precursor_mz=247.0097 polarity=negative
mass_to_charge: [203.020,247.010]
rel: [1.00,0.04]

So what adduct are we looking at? [M-H]-. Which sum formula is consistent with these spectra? C9H12O4S2. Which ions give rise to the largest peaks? 203.020 C8H11O2S2-. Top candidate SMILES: OC(=O)c1ccc(S(=O)(=O)C(C)(C)C)s1. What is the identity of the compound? 5-(2-Methyl-propane-2-sulfonyl)-thiophene-2-carboxylic acid. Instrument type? Orbitrap ID-X. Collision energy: 15% (normalized).
